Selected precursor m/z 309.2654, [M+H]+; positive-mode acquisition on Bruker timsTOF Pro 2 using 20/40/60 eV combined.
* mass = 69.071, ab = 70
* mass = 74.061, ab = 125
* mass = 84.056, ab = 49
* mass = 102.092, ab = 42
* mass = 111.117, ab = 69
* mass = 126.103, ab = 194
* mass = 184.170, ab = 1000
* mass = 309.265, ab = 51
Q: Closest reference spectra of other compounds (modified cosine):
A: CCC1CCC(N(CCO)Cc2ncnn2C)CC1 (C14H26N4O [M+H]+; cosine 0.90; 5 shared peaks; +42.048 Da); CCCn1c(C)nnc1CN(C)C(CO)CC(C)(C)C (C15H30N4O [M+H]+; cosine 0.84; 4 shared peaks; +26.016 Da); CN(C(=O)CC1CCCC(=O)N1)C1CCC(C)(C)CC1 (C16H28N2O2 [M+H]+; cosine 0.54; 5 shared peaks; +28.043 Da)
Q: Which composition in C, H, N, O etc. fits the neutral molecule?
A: C17H32N4O
Q: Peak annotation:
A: 184.170 C11H22NO+; 126.103 C6H12N3+; 74.061 C3H8NO+
Q: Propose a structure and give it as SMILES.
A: CCCn1c(C)nnc1CN(CCO)C(C)C1CCCCC1
